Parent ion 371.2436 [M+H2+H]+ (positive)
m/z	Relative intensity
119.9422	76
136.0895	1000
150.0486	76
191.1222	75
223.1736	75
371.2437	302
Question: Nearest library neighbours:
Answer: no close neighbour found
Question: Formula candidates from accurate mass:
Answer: C13H32N6O4S (+0.3 ppm), C11H26F2N10O2 (-0.4 ppm), C21H28N4O2 (-1.5 ppm), C12H30FN8O2P (-1.8 ppm), C24H32OS (+8.9 ppm); 38 CHNOPSFCl formulas within 10 ppm
Question: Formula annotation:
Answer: C21H28N4O2
Question: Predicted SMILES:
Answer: Cc1cc(C)cc(C)c1OCC(=O)N1CCCC(c2n[nH]c(C3CC3)n2)C1
Question: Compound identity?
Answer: 1-[3-(5-cyclopropyl-1H-1,2,4-triazol-3-yl)piperidin-1-yl]-2-(2,4,6-trimethylphenoxy)ethan-1-one
Question: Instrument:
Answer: Bruker timsTOF Pro 2
Question: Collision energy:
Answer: stepped 20/40/60 eV
Question: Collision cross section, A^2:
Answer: 199.8
